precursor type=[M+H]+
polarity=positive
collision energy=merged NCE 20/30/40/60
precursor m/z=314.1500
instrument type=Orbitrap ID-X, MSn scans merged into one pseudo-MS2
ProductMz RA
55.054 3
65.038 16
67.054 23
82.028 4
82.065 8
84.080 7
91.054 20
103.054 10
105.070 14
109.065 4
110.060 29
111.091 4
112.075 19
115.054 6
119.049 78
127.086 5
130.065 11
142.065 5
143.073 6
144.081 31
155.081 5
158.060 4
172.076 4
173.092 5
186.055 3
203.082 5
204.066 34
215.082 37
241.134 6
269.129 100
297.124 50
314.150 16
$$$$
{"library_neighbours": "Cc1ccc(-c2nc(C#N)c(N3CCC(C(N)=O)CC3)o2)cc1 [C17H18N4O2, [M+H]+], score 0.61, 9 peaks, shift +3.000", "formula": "C17H19N3O3", "fragments": "297.124 C17H17N2O3+; 269.129 C16H17N2O2+; 215.082 C12H11N2O2+", "smiles": "Cc1ccc(-c2cc(C(=O)N3CCC(C(N)=O)CC3)no2)cc1"}
